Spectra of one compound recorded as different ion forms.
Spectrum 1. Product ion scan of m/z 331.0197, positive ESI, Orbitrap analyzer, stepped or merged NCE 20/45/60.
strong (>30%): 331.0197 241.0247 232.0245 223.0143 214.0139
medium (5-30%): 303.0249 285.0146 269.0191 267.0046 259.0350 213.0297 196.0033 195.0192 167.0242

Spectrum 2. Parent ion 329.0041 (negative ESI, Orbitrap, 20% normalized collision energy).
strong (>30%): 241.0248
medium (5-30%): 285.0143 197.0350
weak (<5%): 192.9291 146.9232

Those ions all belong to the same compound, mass 330.0124 from 331.0197 as [M+H]+, 330.0114 from 329.0041 as [M-H]-.
{"formula": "C14H6N2O8", "fragments": "from the [M+H]+ precursor, 285.0146 C13H5N2O6+; 241.0247 C12H5N2O4+; 223.0143 C12H3N2O3+; 214.0139 C11H4NO4+; 195.0192 C11H3N2O2+", "name": "pyrroloquinoline quinone", "smiles": "O=C(O)c1cc(C(=O)O)c2c(n1)C(=O)C(=O)c1cc(C(=O)O)[nH]c1-2", "main_family": "Theonellidae"}
